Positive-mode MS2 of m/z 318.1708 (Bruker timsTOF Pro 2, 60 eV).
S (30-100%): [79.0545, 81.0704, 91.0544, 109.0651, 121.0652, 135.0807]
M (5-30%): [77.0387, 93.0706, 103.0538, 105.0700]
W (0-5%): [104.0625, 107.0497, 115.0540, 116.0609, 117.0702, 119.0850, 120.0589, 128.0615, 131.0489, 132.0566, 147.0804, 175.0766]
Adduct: [M+H]+. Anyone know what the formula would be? C18H23NO4. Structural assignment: COc1ccccc1CC(CNC(=O)C1C2CCCC21)C(=O)O.
